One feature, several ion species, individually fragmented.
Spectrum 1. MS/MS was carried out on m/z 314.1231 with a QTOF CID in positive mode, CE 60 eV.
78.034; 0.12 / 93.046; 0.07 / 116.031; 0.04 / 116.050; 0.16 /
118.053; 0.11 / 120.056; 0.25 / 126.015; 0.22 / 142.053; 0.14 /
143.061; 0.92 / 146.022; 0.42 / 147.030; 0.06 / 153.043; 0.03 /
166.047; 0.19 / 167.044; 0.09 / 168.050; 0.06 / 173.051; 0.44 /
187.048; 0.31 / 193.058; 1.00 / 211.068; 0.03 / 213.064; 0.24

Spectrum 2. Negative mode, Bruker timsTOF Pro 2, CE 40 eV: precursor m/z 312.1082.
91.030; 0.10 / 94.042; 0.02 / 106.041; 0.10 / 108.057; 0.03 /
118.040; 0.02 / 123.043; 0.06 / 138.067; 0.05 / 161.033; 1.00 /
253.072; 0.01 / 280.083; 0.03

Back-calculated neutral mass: 313.1158 from 314.1231 as [M+H]+; 313.1155 from 312.1082 as [M-H]-.
From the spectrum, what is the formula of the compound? C13H14F3N5O. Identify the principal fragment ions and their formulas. from the [M+H]+ precursor, 193.058 C10H7F2N2+; 187.048 C8H6F3N2+; 146.022 C6H3F3N+; 143.061 C9H7N2+; 120.056 C6H6N3+. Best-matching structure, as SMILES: COC1CC(c2ncn[nH]2)N(c2cccc(C(F)(F)F)n2)C1. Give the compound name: 2-[(2S,4R)-4-methoxy-2-(1H-1,2,4-triazol-5-yl)pyrrolidin-1-yl]-6-(trifluoromethyl)pyridine.
